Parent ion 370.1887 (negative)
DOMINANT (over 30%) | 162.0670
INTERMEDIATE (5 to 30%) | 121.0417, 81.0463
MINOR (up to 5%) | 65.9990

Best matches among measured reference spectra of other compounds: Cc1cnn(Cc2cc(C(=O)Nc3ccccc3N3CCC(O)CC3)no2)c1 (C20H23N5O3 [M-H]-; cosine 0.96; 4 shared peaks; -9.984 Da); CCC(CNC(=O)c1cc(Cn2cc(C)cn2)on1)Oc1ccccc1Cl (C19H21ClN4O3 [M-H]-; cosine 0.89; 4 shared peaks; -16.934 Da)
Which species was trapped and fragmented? [M-H]-
Formula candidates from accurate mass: C19H25N5O3 (+0.6 ppm), C14H26ClN9O (+2.9 ppm), C17H24F3N5O (+7.2 ppm), C11H26FN7O6 (+8.4 ppm); 49 CHNOPSFCl formulas within 10 ppm
Determine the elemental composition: C19H25N5O3
Canonical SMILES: C=CCNC(=O)C1(NC(=O)c2cc(Cn3cc(C)cn3)on2)CCCCC1
Which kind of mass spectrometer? Bruker timsTOF Pro 2
CE: 20/40/60 eV combined
Collision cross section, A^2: 200.3
